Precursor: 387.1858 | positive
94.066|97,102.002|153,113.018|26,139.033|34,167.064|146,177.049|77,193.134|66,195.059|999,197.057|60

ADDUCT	[M+H]+
NEUTRAL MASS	386.1776
FORMULA	C20H26N4O2S
FRAGMENTS	195.059 C9H11N2OS+, 167.064 C8H11N2S+, 94.066 C6H8N+
SMILES	COc1ccccc1N1CCN(C(=O)C2CCN(c3nccs3)CC2)CC1
INSTRUMENT	Bruker timsTOF Pro 2
COLLISION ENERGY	40 eV
CCS	195.3
